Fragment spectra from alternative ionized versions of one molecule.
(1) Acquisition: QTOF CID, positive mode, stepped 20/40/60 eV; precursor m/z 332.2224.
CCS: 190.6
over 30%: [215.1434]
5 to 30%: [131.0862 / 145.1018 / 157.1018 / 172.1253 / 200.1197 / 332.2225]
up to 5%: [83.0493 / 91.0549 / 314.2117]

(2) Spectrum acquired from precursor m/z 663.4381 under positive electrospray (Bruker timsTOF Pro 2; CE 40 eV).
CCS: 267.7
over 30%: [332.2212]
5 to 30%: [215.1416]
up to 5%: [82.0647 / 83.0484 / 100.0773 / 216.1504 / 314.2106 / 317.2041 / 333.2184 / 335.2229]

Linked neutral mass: 331.2151 from 332.2224 as [M+H]+, 331.2154 from 663.4381 as [2M+H]+
FORMULA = C20H29NO3
FRAGMENTS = from the [M+H]+ precursor, 215.1434 C15H19O+; 200.1197 C14H16O+; 172.1253 C13H16+; 145.1018 C11H13+; 131.0862 C10H11+
SMILES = CC1(C)CCC(C)(C)c2cc(C(=O)NCC3(O)CCOC3)ccc21
